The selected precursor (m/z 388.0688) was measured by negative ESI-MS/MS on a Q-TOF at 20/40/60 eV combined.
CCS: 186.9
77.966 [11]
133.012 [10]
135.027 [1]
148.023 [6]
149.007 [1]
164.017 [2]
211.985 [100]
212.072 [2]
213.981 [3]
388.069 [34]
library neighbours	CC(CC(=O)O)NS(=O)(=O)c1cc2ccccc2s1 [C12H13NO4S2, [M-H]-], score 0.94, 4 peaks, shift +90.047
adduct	[M-H]-
formula	C19H19NO4S2
smiles	c1cccc(CC(CCC(=O)O)NS(=O)(=O)c2csc3ccccc23)c1
